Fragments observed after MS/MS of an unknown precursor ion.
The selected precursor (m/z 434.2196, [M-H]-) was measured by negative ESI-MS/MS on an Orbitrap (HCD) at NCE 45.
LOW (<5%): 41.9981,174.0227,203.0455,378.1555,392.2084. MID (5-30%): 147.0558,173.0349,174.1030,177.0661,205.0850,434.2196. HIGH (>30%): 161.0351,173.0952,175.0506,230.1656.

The [M-H]- assignment implies a neutral mass of 434.2196 + 1.0073 = 435.2269 Da.
With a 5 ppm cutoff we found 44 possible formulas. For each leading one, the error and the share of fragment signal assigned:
C24H29N5O3 -0.4 ppm, 99%
C15H31FN9O3P -0.6 ppm, 96%
C18H30N9O2P +2.0 ppm, 98%
C21H30FN5O4 -3.0 ppm, 99%
C22H34N3O4P -4.2 ppm, 98%
Rather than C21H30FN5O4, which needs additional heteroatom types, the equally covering C24H29N5O3 is selected (-0.4 ppm, RDBE 13).
Going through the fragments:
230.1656 C14H20N3-, loss of C10H8N2O3
203.0455 C10H7N2O3-, loss of C14H21N3
177.0661 C9H9N2O2-, loss of C15H19N3O
175.0506 C9H7N2O2-, loss of C15H21N3O
174.1030 C10H12N3-, loss of C14H16N2O3
173.0952 C10H11N3-, loss of C14H17N2O3
173.0349 C9H5N2O2-, loss of C15H23N3O
161.0351 C8H5N2O2-, loss of C16H23N3O
147.0558 C8H7N2O-, loss of C16H21N3O2
Substructures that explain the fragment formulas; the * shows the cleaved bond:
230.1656 *c1cc(C(C)C)nc2c1c(C)nn2C(C)(C)C
203.0455 *C(=O)Nc1ccc2c(c1)OCC(=O)N2C
177.0661 *Nc1ccc2c(c1)OCC(=O)N2C
175.0506 *Nc1ccc2c(c1)OCC(=O)N2C
Correct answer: Cc1nn(C(C)(C)C)c2nc(C(C)C)cc(C(=O)Nc3ccc4c(c3)OCC(=O)N4C)c12 with formula C24H29N5O3
